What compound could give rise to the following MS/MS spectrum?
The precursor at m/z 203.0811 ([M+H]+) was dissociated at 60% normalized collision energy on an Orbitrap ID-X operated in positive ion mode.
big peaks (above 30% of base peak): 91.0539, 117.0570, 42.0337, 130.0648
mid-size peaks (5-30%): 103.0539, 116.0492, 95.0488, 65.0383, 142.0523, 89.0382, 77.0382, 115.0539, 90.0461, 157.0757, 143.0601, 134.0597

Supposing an [M+H]+ ion, M works out to 203.0811 - 1.0073 = 202.0738 Da.
5 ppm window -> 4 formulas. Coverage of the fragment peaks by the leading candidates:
C8H14ClF3 +1.0 ppm, 0%
C11H10N2O2 -2.0 ppm, 100%
C6H11ClN6 +2.2 ppm, 16%
C6H10F4N2O +4.4 ppm, 9%
No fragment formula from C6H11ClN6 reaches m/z 95.0488, yet C11H10N2O2 explains it as C6H7O+.
On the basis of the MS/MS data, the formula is C11H10N2O2 (-2.0 ppm; 8 rings and double bonds).
So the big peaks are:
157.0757 C10H9N2+, loss of formic acid (or H2O + CO) (CH2O2)
143.0601 C9H7N2+, loss of C2H4O2
142.0523 C9H6N2+, loss of C2H5O2
95.0488 C6H7O+, loss of C5H4N2O
89.0382 C7H5+, loss of C4H6N2O2
77.0382 C6H5+, loss of C5H6N2O2; phenyl
Interpreted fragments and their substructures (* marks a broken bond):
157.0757 *c1cccc(-c2cnn(C)c2)c1
143.0601 *c1cccc(-c2cnn(*)c2)c1
142.0523 *c1cccc(-c2cnn(*)c2)c1
77.0382 *c1cccc(*)c1
Candidate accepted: Cn1cc(-c2cccc(C(=O)O)c2)cn1, C11H10N2O2.
